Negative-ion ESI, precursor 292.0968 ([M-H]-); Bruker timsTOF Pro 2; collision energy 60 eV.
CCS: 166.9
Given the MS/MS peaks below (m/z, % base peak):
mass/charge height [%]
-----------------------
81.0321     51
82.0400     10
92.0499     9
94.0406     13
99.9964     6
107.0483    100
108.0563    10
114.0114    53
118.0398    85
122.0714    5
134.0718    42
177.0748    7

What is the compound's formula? C13H16ClN5O. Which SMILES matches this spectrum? n1c[nH]nc1C1CCCCN1C(=O)c1cc(Cl)cn1C.
